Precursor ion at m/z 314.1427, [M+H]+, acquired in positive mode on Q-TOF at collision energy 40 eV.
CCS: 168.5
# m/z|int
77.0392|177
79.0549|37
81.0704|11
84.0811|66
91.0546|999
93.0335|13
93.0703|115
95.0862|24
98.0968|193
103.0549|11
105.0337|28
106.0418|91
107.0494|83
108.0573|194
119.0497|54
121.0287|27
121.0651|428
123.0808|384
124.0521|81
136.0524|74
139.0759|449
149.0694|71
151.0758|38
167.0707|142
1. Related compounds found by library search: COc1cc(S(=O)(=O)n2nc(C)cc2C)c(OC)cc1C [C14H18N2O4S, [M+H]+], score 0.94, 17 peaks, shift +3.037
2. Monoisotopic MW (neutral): 313.1348
3. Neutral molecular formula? C15H23NO4S
4. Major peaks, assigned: 139.0759 C8H11O2+, 123.0808 C8H11O+, 121.0651 C8H9O+, 108.0573 C7H8O+, 98.0968 C6H12N+, 93.0703 C7H9+, 91.0546 C7H7+, 77.0392 C6H5+
5. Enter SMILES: COc1cc(S(=O)(=O)N2CCCC(C)C2)c(OC)cc1C
